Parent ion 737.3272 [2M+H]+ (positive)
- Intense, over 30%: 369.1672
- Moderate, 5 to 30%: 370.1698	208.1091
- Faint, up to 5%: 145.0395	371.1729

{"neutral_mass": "368.1597", "formula": "C18H20N6O3", "precursor_ion": "C36H41N12O6+", "fragments": "369.1672 C18H21N6O3+, 208.1091 C10H14N3O2+, 145.0395 C8H5N2O+", "smiles": "Cn1c(N2CCC(NC(=O)c3ccn4nccc4c3)C2)cc(=O)n(C)c1=O", "instrument": "Bruker timsTOF Pro 2", "collision_energy": "stepped 20/40/60 eV", "ccs": "241.9"}
